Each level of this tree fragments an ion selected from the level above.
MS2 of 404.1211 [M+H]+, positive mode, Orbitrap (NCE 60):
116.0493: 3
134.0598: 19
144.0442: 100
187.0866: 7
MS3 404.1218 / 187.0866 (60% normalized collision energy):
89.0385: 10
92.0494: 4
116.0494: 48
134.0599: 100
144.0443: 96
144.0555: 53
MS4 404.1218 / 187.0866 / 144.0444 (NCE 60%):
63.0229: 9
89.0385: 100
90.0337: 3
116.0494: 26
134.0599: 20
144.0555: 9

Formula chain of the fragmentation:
C20H17F3N3O3+, minus C9H6F3NO2 gives C11H11N2O+, minus C2H5N gives C9H6NO+
Q: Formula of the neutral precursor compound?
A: C20H16F3N3O3
Q: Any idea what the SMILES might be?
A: O=C1NCCN(C(=O)c2ccc3cc[nH]c3c2)C1c1ccc(OC(F)(F)F)cc1
